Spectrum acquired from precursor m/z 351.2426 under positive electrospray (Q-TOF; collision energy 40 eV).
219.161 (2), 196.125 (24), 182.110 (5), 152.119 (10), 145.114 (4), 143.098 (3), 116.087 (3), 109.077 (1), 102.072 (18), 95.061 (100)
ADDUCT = [M+H]+
FORMULA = C16H27FN8
PRECURSOR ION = C16H28FN8+
FRAGMENTS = 196.125 C10H15FN3+, 182.110 C9H13FN3+, 152.119 C8H14N3+, 145.114 C7H14FN2+, 143.098 C7H12FN2+, 102.072 C5H9FN+, 95.061 C5H7N2+
SMILES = c1(CN2CC(F)CC2CN(C)Cc2nnnn2CCC)ccnn1C
